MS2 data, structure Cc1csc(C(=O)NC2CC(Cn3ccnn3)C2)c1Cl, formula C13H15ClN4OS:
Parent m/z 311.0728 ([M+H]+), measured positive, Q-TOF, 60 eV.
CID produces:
<pre>
moz:158.967 i:100 annotation:C6H4ClOS+
moz:130.972 i:21 annotation:C5H4ClS+
moz:98.019 i:4 annotation:C5H6S+
moz:97.011 i:4 annotation:C5H5S+
moz:96.003 i:7 annotation:C5H4S+
moz:94.995 i:10 annotation:C5H3S+
moz:87.000 i:20
moz:78.940 i:11
moz:70.995 i:2
moz:68.979 i:3
moz:67.054 i:3 annotation:C5H7+
</pre>
Collision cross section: 170.8
